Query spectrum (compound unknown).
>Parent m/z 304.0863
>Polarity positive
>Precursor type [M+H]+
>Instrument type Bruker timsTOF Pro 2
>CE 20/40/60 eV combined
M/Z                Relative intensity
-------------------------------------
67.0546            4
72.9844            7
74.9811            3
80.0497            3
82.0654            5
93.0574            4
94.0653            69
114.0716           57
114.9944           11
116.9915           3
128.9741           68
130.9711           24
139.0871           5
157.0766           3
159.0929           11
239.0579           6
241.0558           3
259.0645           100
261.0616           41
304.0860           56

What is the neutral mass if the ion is [M+H]+? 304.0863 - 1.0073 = 303.0790 Da.
Tolerance 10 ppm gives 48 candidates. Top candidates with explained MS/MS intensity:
C13H19ClNO3P -0.3 ppm, 64%
C12H15ClFN3O3 +1.4 ppm, 81%
C11H15FN3O4P +2.0 ppm, 65%
Selected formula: C12H15ClFN3O3 (error +1.4 ppm, RDBE 6).
Proposed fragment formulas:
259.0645 C11H13ClFN2O2+, loss of formamide (or NH3 + CO) (CH3NO)
239.0579 C11H12ClN2O2+, loss of CH4FNO
159.0929 C7H12FN2O+, loss of C5H4ClNO2
139.0871 C7H11N2O+, loss of C5H5ClFNO2
128.9741 C5H2ClO2+, loss of C7H14FN3O
114.0716 C6H9FN+, loss of C6H7ClN2O3
94.0653 C6H8N+, loss of C6H8ClFN2O3
82.0654 C5H8N+, loss of C7H8ClFN2O3
72.9844 C3H2Cl+, loss of C9H14FN3O3
Hit: N-{[(2S,4S)-1-(carbamoylmethyl)-4-fluoropyrrolidin-2-yl]methyl}-5-chlorofuran-2-carboxamide, C12H15ClFN3O3, NC(=O)CN1CC(F)CC1CNC(=O)c1ccc(Cl)o1
